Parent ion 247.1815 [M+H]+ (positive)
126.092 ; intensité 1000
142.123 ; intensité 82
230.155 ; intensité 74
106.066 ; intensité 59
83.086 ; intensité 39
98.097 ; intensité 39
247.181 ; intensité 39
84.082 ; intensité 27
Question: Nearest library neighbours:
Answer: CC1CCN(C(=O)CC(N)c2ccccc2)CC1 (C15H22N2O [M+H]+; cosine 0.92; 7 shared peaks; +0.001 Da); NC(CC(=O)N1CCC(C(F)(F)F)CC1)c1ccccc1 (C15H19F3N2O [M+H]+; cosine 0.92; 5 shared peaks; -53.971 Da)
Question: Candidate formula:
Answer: C15H22N2O
Question: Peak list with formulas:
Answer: 230.155 C15H20NO+, 142.123 C8H16NO+, 126.092 C7H12NO+, 106.066 C7H8N+, 98.097 C6H12N+, 83.086 C6H11+
Question: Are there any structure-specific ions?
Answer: 84.082 = tetrahydropyridinium (piperidine type)
Question: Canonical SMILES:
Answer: CC1CCCN(C(=O)CC(N)c2ccccc2)C1
Question: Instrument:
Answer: Bruker timsTOF Pro 2
Question: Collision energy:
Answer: 20 eV
Question: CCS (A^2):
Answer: 162.0
